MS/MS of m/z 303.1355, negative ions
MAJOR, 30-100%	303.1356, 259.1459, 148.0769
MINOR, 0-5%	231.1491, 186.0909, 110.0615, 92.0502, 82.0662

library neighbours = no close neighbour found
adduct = [M-H]-
formula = C16H20N2O4
fragments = 259.1459 C15H19N2O2-; 148.0769 C9H10NO-; 110.0615 C6H8NO-
neutral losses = CO2 (carbon dioxide) to 259.1459
smiles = c1cc(C(=O)N(C)C)ccc1C(=O)NC1(C(=O)O)CCCC1
instrument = Bruker timsTOF Pro 2
collision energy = stepped 20/40/60 eV
ccs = 183.8
